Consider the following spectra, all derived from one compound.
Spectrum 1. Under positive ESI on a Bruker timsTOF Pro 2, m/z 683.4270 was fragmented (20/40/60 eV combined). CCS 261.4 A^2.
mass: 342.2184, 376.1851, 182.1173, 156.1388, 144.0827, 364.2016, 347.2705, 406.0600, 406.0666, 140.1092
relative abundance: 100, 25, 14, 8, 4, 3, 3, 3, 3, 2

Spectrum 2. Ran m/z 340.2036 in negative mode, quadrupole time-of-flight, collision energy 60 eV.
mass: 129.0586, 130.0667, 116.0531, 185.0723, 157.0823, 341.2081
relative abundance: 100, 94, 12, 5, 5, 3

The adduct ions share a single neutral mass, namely 341.2099 from 683.4270 as [2M+H]+; 341.2109 from 340.2036 as [M-H]-.
{"formula": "C20H27N3O2", "fragments": "from the [2M+H]+ precursor, 342.2184 C20H28N3O2+; 182.1173 C10H16NO2+; 156.1388 C9H18NO+; 144.0827 C10H10N+", "smiles": "O=C(NCCc1ccc2[nH]ccc2c1)N1CCCC2(CCOCC2)C1"}
